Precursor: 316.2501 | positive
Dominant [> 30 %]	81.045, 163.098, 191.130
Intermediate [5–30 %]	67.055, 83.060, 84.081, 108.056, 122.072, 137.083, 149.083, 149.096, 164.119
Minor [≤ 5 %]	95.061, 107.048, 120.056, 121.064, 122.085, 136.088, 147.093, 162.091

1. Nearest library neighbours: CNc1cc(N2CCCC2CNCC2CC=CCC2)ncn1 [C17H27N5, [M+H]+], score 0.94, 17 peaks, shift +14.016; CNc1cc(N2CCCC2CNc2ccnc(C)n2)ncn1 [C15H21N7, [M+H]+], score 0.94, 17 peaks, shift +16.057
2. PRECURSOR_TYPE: [M+H]+
3. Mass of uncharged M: 315.2423
4. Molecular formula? C18H29N5
5. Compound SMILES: CNc1cc(N2CCCC2CNC2CCC23CCCC3)ncn1
6. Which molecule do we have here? N-methyl-6-{2-[({spiro[3.4]octan-1-yl}amino)methyl]pyrrolidin-1-yl}pyrimidin-4-amine
7. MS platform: Bruker timsTOF Pro 2
8. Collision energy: 60 eV
9. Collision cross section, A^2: 179.9
